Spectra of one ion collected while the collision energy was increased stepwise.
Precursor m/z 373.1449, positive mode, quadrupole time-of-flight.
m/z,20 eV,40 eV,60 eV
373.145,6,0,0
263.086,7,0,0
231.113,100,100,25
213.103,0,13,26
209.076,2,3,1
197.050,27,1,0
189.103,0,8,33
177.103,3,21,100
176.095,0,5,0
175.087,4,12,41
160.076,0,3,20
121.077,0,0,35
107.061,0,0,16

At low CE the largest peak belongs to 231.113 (C13H15N2O2+); by high CE, 177.103 (C10H13N2O+) is largest.
- Name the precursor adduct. [M+H]+
- What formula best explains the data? C17H20N6O2S
- In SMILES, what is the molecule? C1CC1n1nnnc1SCCC(=O)Nc1ccc(N2CCCC2=O)cc1
